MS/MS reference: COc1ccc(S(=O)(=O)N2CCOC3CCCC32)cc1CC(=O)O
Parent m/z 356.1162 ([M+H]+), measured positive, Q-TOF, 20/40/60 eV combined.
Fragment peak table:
M [5-30%]: 77.039 [C6H5+]; 98.060 [C5H8NO+]; 109.066 [C7H9O+]; 110.097 [C7H12N+]; 137.060 [C8H9O2+]; 165.055 [C9H9O3+] | S [above 30% of base peak]: 229.018 [C9H9O5S+]; 356.117 [C16H22NO6S+]
